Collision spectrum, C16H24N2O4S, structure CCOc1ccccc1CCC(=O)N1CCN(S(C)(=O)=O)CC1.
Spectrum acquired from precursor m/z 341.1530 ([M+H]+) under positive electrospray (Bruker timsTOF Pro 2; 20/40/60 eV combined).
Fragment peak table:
Peak m/z	int %	Ion
77.0389	10	C6H5+
85.0763	9	C4H9N2+
86.0837	6	C4H10N2+
87.0919	8	C4H11N2+
91.0545	37	C7H7+
107.0495	59	C7H7O+
121.0653	23	C8H9O+
135.0809	37	C9H11O+
149.0604	100	C9H9O2+
165.0700	67
177.0917	29	C11H13O2+
341.1529	32	C16H25N2O4S+
